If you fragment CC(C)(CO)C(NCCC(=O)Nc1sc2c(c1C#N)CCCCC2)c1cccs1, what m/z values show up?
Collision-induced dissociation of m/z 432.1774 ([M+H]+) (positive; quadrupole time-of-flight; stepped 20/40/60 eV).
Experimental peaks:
m/z, RelativeIntensity (%)
111.027, 100.0
264.118, 85.2
97.011, 39.3
169.069, 33.7
193.081, 21.6
432.179, 18.0
139.059, 7.6
247.091, 6.4
151.059, 6.1
235.091, 5.9
218.065, 3.4
